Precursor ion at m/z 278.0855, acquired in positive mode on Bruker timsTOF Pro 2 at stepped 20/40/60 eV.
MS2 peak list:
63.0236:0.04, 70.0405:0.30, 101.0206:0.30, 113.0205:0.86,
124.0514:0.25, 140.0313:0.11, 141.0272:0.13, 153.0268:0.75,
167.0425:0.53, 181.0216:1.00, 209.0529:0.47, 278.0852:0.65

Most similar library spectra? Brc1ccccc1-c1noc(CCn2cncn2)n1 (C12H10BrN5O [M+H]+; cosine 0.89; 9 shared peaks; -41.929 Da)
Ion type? [M+H]+
Formulas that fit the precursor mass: C12H9F2N5O (+2.6 ppm), C11H14ClF2N3O (-4.1 ppm), C13H18Cl2FN (-6.5 ppm), C11H19NO3S2 (-8.7 ppm); 30 CHNOPSFCl formulas within 10 ppm
Molecular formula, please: C12H9F2N5O
Product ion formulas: 209.0529 C10H7F2N2O+, 181.0216 C8H3F2N2O+, 167.0425 C8H5F2N2+, 153.0268 C7H3F2N2+, 113.0205 C6H3F2+, 70.0405 C2H4N3+
What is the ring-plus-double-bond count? 10
Inferred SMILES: Fc1ccc(-c2noc(CCn3cncn3)n2)cc1F
